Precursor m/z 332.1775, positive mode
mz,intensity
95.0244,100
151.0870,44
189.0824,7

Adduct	[M+H]+
Neutral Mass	331.1696
Candidate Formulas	C18H22FN3O2 (+1.9 ppm), C17H27ClFNO2 (-3.7 ppm), C13H28F2NO4P (-6.6 ppm), C16H21F4N3 (+9.2 ppm), C15H23F6N (-9.8 ppm); 37 CHNOPSFCl formulas within 10 ppm
Formula	C18H22FN3O2
Fragments	151.0870 C8H11N2O+, 95.0244 C4H3N2O+
Groups	amide, benzene ring, morpholine, pyrazole, aryl fluoride
Smiles	C(C(C)C)n1cc(C(=O)N2CCOC(c3cccc(F)c3)C2)cn1
Instrument	Bruker timsTOF Pro 2
Collision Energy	40 eV
Ccs	182.8
